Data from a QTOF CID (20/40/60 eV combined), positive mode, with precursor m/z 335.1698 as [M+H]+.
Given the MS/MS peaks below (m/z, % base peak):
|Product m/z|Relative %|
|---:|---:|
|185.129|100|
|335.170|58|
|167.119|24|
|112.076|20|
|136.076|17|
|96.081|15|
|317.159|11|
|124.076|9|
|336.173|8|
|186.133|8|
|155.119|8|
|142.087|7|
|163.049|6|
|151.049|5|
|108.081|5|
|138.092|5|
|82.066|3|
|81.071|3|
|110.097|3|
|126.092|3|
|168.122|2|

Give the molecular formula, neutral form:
C14H21F3N4O2
Tentative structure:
c1cnc(CN2CCCC(O)(CC(=O)NC)C2)n1CC(F)(F)F
